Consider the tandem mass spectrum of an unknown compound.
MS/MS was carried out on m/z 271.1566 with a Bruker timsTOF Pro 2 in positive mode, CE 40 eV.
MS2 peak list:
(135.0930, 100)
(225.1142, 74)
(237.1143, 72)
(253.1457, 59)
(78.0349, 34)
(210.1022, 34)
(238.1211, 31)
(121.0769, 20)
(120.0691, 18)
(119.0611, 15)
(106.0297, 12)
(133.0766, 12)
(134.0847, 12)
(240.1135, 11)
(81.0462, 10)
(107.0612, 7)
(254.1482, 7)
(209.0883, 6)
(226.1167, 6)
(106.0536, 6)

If [M+H]+ is correct, the neutral compound is 271.1566 - 1.0073 = 270.1493 Da.
14 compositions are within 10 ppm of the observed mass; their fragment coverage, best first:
C13H23N2O2P -1.4 ppm, 83%
C15H18N4O +4.7 ppm, 83%
C12H19FN4O2 +0.4 ppm, 72%
Tied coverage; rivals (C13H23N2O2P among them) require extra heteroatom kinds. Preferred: C15H18N4O, +4.7 ppm, RDBE 9.
Formulas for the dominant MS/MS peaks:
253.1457 C15H17N4+, loss of water (H2O)
237.1143 C14H13N4+, loss of CH6O
225.1142 C13H13N4+, loss of C2H6O
135.0930 C8H11N2+, loss of C7H8N2O
121.0769 C7H9N2+, loss of C8H10N2O
120.0691 C7H8N2+, loss of C8H11N2O
78.0349 C5H4N+, loss of C10H15N3O
Output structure c1cnc2n1CCC(CN(C)C(=O)c1ccccn1)C2, formula C15H18N4O.
